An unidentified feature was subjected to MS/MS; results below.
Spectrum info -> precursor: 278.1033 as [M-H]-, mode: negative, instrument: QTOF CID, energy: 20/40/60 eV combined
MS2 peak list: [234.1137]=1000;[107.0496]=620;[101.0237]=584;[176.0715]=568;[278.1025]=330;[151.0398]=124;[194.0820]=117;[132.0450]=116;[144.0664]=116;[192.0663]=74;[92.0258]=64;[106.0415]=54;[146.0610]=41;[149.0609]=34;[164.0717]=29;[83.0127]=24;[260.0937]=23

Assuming [M-H]-, subtracting the adduct gives 278.1033 + 1.0073 = 279.1106 Da for the neutral.
Accurate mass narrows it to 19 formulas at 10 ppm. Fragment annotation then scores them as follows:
C14H17NO5 -0.3 ppm, 100%
C8H18N5O4P +3.4 ppm, 97%
C12H14FN5O2 -9.2 ppm, 100%
Rather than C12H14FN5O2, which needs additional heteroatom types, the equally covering C14H17NO5 is selected (-0.3 ppm, RDBE 7).
Main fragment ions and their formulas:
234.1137 C13H16NO3-, loss of carbon dioxide (CO2)
194.0820 C10H12NO3-, loss of C4H4O2
176.0715 C10H10NO2-, loss of C4H6O3
144.0664 C6H10NO3-, loss of C8H6O2
132.0450 C8H6NO-, loss of C6H10O4
107.0496 C7H7O-, loss of C7H9NO4
101.0237 C4H5O3-, loss of C10H11NO2
Conclusion: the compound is C(=O)(c1ccc(C)cc1O)N1CCOCC1CC(=O)O, formula C14H17NO5.
